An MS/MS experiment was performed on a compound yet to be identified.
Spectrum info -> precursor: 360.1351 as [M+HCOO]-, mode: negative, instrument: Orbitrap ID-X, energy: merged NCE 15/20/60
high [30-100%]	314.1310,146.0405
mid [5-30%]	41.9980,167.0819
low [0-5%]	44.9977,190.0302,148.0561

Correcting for [M+HCOO]-, the parent compound comes out at 360.1351 - 44.9982 = 315.1369 Da.
Candidate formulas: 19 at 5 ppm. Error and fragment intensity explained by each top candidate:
C10H26N3O4PS -4.0 ppm, 95%
C17H18FN3O2 -4.5 ppm, 100%
C11H26ClN3O3S -4.6 ppm, 95%
C8H20F2N7O2P -4.8 ppm, 75%
Formula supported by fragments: C17H18FN3O2, -4.5 ppm, RDBE 10.
Given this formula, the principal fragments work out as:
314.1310 C17H17FN3O2-, loss of formic acid from the adduct (CH2O2)
167.0819 C8H11N2O2-, loss of C10H8FNO2
146.0405 C9H5FN-, loss of C9H14N2O4
41.9980 CNO-, loss of C17H19FN2O3; cyanate
Here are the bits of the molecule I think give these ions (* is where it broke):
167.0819 *C(=O)NC1(C(N)=O)CCCCC1
146.0405 *c1cnc2ccc(F)cc2c1
Candidate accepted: NC(=O)C1(NC(=O)c2cnc3ccc(F)cc3c2)CCCCC1, C17H18FN3O2.
Positional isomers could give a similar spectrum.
